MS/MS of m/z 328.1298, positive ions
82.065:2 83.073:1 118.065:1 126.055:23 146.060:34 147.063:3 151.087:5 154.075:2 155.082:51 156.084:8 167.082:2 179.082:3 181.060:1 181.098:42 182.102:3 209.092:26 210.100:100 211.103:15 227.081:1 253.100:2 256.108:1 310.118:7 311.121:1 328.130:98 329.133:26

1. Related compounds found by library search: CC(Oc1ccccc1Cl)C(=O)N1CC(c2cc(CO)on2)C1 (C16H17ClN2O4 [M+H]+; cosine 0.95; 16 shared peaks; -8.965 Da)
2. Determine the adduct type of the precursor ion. [M+H]+
3. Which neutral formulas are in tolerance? C17H17N3O4 (+1.9 ppm), C9H18F5N3O4 (+2.4 ppm), C12H18ClN7O2 (+4.5 ppm), C18H18FN3S (+6.0 ppm), C17H17F4NO (-6.4 ppm); 50 CHNOPSFCl formulas within 10 ppm
4. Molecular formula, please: C17H17N3O4
5. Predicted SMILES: CC(Oc1ccc(C#N)cc1)C(=O)N1CC(c2cc(CO)on2)C1
6. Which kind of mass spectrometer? Bruker timsTOF Pro 2
7. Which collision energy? 20 eV
8. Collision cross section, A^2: 182.9
